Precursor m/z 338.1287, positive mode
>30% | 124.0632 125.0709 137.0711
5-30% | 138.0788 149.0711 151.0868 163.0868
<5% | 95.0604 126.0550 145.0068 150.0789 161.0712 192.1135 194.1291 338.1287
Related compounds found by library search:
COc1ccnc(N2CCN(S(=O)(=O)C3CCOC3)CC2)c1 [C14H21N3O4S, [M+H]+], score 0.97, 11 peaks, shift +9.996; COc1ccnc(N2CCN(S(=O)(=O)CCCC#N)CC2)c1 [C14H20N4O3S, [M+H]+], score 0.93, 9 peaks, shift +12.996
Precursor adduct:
[M+H]+
Formula:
C14H19N5O3S
Peak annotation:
137.0711 C7H9N2O+, 125.0709 C6H9N2O+, 124.0632 C6H8N2O+
Suggested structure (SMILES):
COc1ccnc(N2CCN(S(=O)(=O)c3cn[nH]c3C)CC2)c1
Which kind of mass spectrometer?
Orbitrap ID-X
CE:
45% (normalized)
